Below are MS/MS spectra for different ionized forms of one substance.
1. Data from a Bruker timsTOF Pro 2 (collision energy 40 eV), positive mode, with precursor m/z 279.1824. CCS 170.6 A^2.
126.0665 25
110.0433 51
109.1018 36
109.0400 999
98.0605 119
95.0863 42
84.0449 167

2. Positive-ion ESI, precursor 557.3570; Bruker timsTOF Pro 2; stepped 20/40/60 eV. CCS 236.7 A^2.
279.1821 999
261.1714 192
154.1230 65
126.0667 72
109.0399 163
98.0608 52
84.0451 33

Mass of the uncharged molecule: 278.1751 from 279.1824 as [M+H]+, 278.1749 from 557.3570 as [2M+H]+.
Question: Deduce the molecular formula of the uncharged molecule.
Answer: C14H22N4O2
Question: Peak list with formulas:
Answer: from the [M+H]+ precursor, 109.1018 C8H13+; 109.0400 C5H5N2O+; 98.0605 C5H8NO+; 95.0863 C7H11+; 84.0449 C4H6NO+
Question: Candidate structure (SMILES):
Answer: C(C)(C)(C)C1NC(=O)CCC1NC(=O)c1n[nH]cc1C
